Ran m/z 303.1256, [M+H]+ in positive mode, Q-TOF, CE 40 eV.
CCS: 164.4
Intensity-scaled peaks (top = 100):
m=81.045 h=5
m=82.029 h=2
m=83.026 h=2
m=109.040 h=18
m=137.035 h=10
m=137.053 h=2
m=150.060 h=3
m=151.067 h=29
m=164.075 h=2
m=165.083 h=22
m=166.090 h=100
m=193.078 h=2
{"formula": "C15H15FN4O2", "rdbe": "10", "groups": "amide; methoxy; aniline nitrogen; benzene ring; aryl fluoride", "smiles": "COc1ccc(C(=O)N2CCN(C)c3ccc(F)cc32)nn1"}
